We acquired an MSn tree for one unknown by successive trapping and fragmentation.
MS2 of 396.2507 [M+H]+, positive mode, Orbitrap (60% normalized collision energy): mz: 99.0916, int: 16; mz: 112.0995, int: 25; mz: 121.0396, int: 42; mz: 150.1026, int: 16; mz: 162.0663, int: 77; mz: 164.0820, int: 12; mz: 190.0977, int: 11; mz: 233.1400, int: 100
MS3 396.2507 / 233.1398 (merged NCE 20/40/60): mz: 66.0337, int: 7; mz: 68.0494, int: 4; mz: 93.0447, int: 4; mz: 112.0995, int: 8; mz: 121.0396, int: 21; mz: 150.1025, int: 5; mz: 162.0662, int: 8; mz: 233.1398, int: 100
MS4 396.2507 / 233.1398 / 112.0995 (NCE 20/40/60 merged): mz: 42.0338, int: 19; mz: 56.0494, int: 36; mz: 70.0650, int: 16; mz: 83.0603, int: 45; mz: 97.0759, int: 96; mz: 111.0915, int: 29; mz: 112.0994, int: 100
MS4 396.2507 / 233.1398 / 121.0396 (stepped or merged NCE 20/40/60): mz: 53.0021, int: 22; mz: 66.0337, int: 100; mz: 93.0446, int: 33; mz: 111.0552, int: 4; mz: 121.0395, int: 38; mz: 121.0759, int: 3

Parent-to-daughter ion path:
C21H30N7O+, minus C9H13N3 gives C12H17N4O+, minus C6H5N2O gives C6H12N2+
C21H30N7O+, minus C9H13N3 gives C12H17N4O+, minus C6H12N2 gives C6H5N2O+
FORMULA	C21H29N7O
SMILES	CCN1CCN(c2ncc(C(=O)N3CCN(c4ccccn4)CC3)c(C)n2)CC1
